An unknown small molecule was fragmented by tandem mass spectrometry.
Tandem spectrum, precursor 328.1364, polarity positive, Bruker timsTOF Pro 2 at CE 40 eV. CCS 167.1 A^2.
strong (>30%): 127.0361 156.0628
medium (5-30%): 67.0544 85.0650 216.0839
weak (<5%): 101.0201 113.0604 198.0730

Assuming [M+H]+, what neutral mass results? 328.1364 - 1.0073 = 327.1291 Da.
46 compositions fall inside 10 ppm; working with C16H19F2NO4 (+2.8 ppm; RDBE 7).
MS2 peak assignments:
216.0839 C10H12F2NO2+, loss of C6H8O2
156.0628 C8H8F2N+, loss of C8H12O4
127.0361 C7H5F2+, loss of C9H15NO4
85.0650 C5H9O+, loss of C11H11F2NO3
67.0544 C5H7+, loss of C11H13F2NO4
Fragment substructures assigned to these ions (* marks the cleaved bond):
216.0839 *N(CCC(=O)O)Cc1cccc(F)c1F
156.0628 *CN(*)Cc1cccc(F)c1F
127.0361 *Cc1cccc(F)c1F
85.0650 *C1CCCOC1
Result: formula C16H19F2NO4, SMILES OC(=O)CCN(Cc1cccc(F)c1F)C(=O)C1CCCOC1
